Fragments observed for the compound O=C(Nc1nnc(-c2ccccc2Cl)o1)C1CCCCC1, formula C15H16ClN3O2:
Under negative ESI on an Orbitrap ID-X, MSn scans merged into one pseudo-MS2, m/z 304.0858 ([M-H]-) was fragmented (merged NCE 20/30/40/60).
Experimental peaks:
ABUNDANT, > 30 %: 151.087
LESS ABUNDANT, 5–30 %: 304.085 [C15H15ClN3O2-]; 68.002 [C2N2O-]; 179.001 [C8H4ClN2O-]; 40.007 [CN2-]; 41.014 [CHN2-]
LOW ABUNDANCE, ≤ 5 %: 151.006
